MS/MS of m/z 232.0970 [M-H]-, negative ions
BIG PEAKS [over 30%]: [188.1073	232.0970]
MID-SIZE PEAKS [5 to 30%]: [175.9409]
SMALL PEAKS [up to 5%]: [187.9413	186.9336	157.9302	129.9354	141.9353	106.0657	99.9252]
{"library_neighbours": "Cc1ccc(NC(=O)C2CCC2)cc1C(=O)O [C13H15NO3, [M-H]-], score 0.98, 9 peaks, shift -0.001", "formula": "C13H15NO3", "fragments": "188.1073 C12H14NO-", "neutral_losses": "CO2 (carbon dioxide) to 188.1073", "smiles": "Cc1ccc(C(=O)O)cc1NC(=O)C1CCC1", "instrument": "Orbitrap ID-X", "collision_energy": "20% (normalized)"}
